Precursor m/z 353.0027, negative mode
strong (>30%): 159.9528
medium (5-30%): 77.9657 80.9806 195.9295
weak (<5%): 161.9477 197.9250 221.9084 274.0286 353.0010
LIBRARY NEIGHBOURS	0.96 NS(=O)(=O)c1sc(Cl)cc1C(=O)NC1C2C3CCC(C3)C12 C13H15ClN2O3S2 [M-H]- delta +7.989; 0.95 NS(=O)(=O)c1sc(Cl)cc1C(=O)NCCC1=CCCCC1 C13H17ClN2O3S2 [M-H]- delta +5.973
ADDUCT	[M-H]-
FORMULA	C11H15ClN2O5S2
FRAGMENTS	195.9295 C4H3ClNO2S2-, 159.9528 C4H2NO2S2-, 80.9806 C4HS-, 77.9657 NO2S-
NAME	5-chloro-N-[2-hydroxy-2-(oxolan-2-yl)ethyl]-2-sulfamoylthiophene-3-carboxamide
SMILES	NS(=O)(=O)c1sc(Cl)cc1C(=O)NCC(O)C1CCCO1
INSTRUMENT	Bruker timsTOF Pro 2
COLLISION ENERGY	40 eV
CCS	173.0
